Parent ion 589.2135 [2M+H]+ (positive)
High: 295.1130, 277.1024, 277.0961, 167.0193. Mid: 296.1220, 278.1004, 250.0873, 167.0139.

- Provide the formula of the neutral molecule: C14H18N2O3S
- Give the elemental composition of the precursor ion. C28H37N4O6S2+
- SMILES: CS(=O)c1ccc(C(=O)NC2CCCCNC2=O)cc1
- Which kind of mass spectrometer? Bruker timsTOF Pro 2
- CE: 40 eV
- CCS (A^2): 234.8
